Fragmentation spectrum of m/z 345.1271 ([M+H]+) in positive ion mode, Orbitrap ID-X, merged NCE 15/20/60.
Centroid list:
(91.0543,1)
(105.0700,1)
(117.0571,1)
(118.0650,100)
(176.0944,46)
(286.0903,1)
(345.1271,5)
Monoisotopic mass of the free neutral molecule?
344.1195
Neutral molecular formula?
C18H20N2O3S
Assigned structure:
CNC(=O)C1Cc2ccccc2N1S(=O)(=O)c1ccc(C)cc1C
